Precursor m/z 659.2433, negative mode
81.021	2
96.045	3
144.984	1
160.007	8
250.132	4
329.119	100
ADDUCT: [2M-H]-
NEUTRAL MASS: 330.1249
FORMULA: C14H22N2O5S
PRECURSOR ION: C28H43N4O10S2-
FRAGMENTS: 160.007 C5H6NO3S-; 96.045 C5H6NO-
SMILES: N(C(=O)c1ccc(S(=O)(=O)NC)o1)C1CC(C)(C)OC1(C)C
INSTRUMENT: Bruker timsTOF Pro 2
COLLISION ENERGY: stepped 20/40/60 eV
CCS: 240.8
